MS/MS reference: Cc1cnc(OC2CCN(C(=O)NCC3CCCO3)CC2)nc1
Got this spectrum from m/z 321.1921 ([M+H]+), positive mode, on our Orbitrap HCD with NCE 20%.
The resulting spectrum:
211.144 100 C11H19N2O2+
84.080 84 C5H10N+
111.055 6 C5H7N2O+
321.192 5 C16H25N4O3+
110.060 4 C6H8NO+
